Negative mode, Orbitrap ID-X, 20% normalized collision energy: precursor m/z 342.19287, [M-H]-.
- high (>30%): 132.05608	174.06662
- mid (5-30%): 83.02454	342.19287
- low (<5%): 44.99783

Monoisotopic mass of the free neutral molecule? 343.2008
What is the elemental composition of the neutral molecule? C18H25N5O2
Formula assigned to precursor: C18H24N5O2-
Which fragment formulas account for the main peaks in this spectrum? 174.06662 C9H8N3O-, 132.05608 C7H6N3-, 83.02454 C3H3N2O-
Please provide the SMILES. Cc1nc(-c2cccc(NC(=O)NCCC3CCN(C)CC3)c2)no1
